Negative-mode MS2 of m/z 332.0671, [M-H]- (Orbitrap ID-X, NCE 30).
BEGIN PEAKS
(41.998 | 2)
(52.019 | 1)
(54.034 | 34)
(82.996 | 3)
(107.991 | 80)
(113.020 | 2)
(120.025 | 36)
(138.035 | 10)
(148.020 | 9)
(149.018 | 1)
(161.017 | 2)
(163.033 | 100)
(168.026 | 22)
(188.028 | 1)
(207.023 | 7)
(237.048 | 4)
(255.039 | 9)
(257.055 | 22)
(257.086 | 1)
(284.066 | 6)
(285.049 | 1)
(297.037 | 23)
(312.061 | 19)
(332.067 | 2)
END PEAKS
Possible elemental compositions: C16H13F2N3OS (-1.1 ppm), C9H13FN7O4P (-2.1 ppm), C12H20N3O2PS2 (+2.8 ppm), C18H14ClF2NO (+3.5 ppm); 42 CHNOPSFCl formulas within 5 ppm. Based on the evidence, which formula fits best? C16H13F2N3OS. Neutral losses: FH (hydrogen fluoride) to 312.061. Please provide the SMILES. Cn1nc(-c2cccs2)cc1C(=O)NCc1ccc(F)cc1F.
